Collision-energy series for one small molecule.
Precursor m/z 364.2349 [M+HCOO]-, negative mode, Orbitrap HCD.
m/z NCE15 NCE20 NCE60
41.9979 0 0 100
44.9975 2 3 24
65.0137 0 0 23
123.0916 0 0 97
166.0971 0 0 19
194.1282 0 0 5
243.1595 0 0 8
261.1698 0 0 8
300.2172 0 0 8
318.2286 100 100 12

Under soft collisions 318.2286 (C17H28N5O-) leads; under hard collisions 41.9979 (CNO-) leads.
FRAGMENTS: 318.2286 C17H28N5O-; 166.0971 C8H12N3O-; 123.0916 C7H11N2-; 65.0137 C3HN2-; 41.9979 CNO-
FORMULA: C17H29N5O
SMILES: N(NC(=O)c1cc(C(C)(C)C)[nH]n1)=C1CC(C)(C)NC(C)(C)C1
